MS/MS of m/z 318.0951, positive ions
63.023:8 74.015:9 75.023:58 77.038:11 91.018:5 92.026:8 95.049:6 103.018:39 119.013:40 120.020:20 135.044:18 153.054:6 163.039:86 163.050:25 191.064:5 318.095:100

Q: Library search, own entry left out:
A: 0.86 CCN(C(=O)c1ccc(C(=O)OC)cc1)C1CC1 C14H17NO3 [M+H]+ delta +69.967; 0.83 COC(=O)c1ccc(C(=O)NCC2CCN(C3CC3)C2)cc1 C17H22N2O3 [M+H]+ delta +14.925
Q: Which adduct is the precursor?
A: [M+H]+
Q: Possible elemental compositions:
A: C10H20ClNO8 (+0.2 ppm), C14H14F3NO4 (+1.0 ppm), C10H16N5O5P (-3.4 ppm), C11H16ClN5O4 (-4.0 ppm); 28 CHNOPSFCl formulas within 5 ppm
Q: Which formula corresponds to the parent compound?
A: C14H14F3NO4
Q: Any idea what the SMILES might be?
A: C(=O)(c1ccc(C(=O)OC)cc1)N1CC(OCC(F)(F)F)C1
Q: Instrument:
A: Orbitrap ID-X, MSn scans merged into one pseudo-MS2
Q: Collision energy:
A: NCE 20/40/45/60 merged
